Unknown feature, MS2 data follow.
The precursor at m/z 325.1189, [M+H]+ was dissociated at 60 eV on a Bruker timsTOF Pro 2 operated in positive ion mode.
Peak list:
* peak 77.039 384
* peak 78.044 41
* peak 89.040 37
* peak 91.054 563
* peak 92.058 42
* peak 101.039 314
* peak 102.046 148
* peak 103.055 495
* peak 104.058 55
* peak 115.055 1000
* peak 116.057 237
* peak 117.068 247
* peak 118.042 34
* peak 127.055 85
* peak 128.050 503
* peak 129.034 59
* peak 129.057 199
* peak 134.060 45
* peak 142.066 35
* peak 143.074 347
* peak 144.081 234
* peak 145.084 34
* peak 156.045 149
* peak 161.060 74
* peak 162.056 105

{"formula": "C18H16N2O4", "smiles": "c1oc(-c2ccc(C(=O)OC)cc2)nc1Cn1cccc(C)c1=O", "name": "methyl 4-{4-[(3-methyl-2-oxo-1,2-dihydropyridin-1-yl)methyl]-1,3-oxazol-2-yl}benzoate"}
